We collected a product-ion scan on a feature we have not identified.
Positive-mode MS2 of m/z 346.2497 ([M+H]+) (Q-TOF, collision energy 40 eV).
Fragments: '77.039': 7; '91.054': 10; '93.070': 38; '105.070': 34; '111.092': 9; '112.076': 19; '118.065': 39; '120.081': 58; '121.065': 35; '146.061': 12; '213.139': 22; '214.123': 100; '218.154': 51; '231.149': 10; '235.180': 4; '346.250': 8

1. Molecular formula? C20H31N3O2
2. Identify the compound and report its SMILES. CC1CN(Cc2ccccc2CNC(=O)C2CCC(N)C2)CC(C)O1
